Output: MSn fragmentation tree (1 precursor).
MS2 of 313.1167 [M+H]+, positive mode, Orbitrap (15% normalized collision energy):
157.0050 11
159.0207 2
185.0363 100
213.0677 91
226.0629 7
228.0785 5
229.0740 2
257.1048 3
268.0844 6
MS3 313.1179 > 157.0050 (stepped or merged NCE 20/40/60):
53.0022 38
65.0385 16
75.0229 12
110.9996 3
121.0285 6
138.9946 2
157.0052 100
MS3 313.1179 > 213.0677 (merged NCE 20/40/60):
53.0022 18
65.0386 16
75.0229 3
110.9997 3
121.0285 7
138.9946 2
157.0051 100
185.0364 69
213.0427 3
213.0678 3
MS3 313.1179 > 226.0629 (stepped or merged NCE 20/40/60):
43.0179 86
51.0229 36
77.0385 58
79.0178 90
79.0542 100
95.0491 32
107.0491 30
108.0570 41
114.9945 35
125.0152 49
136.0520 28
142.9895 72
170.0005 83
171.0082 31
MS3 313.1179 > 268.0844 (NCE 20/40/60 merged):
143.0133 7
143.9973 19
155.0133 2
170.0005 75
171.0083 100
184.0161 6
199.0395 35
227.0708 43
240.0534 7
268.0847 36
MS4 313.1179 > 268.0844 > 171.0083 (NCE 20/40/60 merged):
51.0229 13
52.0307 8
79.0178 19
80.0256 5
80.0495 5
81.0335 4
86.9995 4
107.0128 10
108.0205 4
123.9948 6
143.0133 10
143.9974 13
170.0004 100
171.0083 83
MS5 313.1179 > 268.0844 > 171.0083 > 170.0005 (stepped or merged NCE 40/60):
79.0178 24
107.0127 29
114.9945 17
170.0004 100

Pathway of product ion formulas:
C12H18ClN6O2+ -(CH4N6)-> C11H14ClO2+
C12H18ClN6O2+ -(CH5N5)-> C11H13ClNO2+
1. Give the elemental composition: C12H17ClN6O2
2. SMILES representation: CCOc1cc(CNn2nnnc2N)cc(Cl)c1OCC
